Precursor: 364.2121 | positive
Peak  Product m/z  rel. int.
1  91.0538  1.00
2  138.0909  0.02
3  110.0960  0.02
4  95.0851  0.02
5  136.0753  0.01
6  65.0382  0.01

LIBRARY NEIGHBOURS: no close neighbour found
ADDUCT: [M+H]+
NEUTRAL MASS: 363.2046
CANDIDATE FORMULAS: C20H29NO5 (+0.7 ppm), C18H31F2NO2S (+1.3 ppm), C14H30N5O4P (+3.5 ppm), C13H27ClFN9 (-3.8 ppm), C15H30ClF4N3 (-4.4 ppm); 17 CHNOPSFCl formulas within 5 ppm
FORMULA: C20H29NO5
FRAGMENTS: 91.0538 C7H7+
RDBE: 7
SMILES: CC(C(=O)OCc1ccccc1)C(O)C1CCCN1C(=O)OC(C)(C)C
INSTRUMENT: Orbitrap ID-X
COLLISION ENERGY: NCE 60
